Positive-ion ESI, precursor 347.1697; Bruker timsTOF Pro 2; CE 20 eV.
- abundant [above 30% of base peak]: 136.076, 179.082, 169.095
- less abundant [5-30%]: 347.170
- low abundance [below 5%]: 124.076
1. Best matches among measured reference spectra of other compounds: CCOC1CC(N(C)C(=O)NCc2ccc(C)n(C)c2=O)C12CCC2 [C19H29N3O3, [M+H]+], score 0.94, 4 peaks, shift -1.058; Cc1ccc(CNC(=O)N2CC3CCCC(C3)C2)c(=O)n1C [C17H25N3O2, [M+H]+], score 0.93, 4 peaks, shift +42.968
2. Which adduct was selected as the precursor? [M+H]+
3. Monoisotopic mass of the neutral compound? 346.1617
4. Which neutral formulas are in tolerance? C15H21F3N4O2 (+2.2 ppm), C13H26F3N2O3P (-2.6 ppm), C12H28ClFN4O2S (+5.4 ppm); 59 CHNOPSFCl formulas within 10 ppm
5. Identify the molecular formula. C15H21F3N4O2
6. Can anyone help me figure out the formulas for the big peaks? 179.082 C9H11N2O2+; 169.095 C6H12F3N2+; 136.076 C8H10NO+
7. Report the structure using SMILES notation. Cc1cc(C)c(CNC(=O)N2CCN(CC(F)(F)F)CC2)c(=O)[nH]1
